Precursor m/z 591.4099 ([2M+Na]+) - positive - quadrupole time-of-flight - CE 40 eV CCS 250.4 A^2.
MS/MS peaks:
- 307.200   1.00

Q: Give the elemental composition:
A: C15H28N2O3
